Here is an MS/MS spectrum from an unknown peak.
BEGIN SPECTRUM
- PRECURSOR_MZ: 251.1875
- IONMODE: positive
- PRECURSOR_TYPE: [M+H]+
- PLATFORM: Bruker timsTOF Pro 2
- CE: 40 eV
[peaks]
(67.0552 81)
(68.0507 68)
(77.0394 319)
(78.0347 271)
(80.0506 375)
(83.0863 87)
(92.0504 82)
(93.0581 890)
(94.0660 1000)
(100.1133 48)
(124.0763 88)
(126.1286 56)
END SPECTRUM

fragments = 126.1286 C8H16N+; 100.1133 C6H14N+; 83.0863 C6H11+; 68.0507 C4H6N+; 67.0552 C5H7+
formula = C13H22N4O
rdbe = 5
groups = secondary amine
smiles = CC(NC1CCCCC1)c1cn(C2COC2)nn1
